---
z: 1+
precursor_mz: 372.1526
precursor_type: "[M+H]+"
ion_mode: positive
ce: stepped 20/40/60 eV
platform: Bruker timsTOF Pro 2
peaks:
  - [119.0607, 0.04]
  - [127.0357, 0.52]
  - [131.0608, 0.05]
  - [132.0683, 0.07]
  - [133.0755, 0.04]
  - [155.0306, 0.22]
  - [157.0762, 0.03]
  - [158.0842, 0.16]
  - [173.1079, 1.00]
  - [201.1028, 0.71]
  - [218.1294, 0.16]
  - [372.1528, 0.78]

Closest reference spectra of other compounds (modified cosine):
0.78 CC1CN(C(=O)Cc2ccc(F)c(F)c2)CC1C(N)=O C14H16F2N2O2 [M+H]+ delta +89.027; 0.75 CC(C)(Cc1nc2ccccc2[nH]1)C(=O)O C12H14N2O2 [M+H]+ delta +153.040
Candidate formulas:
C20H19F2N3O2 (+2.1 ppm), C23H18FN3O (+5.2 ppm), C19H27Cl2NO2 (+9.3 ppm); 82 CHNOPSFCl formulas within 10 ppm
Neutral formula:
C20H19F2N3O2
Neutral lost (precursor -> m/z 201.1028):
C8H7F2NO
Which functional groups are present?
amide; benzene ring; imidazole; aryl fluoride
Tentative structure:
CC(C)(Cc1nc2ccccc2[nH]1)C(=O)NC1COc2cc(F)cc(F)c21
